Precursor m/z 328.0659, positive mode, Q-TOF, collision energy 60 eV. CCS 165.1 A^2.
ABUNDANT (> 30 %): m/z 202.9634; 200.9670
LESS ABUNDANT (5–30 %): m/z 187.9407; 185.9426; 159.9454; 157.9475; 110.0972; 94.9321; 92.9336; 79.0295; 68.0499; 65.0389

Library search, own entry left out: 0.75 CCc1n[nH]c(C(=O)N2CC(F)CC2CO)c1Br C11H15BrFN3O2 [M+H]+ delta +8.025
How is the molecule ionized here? [M+H]+
Formula: C13H18BrN3O2
Which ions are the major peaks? 200.9670 C6H6BrN2O+, 185.9426 C5H3BrN2O+, 157.9475 C4H3BrN2+, 110.0972 C7H12N+, 68.0499 C4H6N+, 65.0389 C5H5+
Give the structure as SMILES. CCc1n[nH]c(C(=O)N2CCC(O)(C3CC3)C2)c1Br
